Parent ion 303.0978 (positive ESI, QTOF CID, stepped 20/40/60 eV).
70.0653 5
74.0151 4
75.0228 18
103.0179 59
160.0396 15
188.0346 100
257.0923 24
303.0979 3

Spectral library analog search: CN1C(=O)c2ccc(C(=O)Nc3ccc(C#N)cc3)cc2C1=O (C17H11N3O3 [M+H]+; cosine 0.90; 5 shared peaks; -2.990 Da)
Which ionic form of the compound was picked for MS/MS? [M+H]+
Formulas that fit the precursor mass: C14H20FO2PS (-0.1 ppm), C15H20ClFOS (-0.7 ppm), C15H14N2O5 (+0.8 ppm), C10H23ClN2O2S2 (+5.2 ppm), C10H20FO7P (-8.4 ppm); 52 CHNOPSFCl formulas within 10 ppm
Neutral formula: C15H14N2O5
Functional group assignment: carboxylic acid, amide, imide, benzene ring, pyrrolidine
Connectivity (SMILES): C1(=O)c2cc(C(=O)N3CCCC3C(=O)O)ccc2C(=O)N1C
Compound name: (2S)-1-(2-methyl-1,3-dioxo-2,3-dihydro-1H-isoindole-5-carbonyl)pyrrolidine-2-carboxylic acid
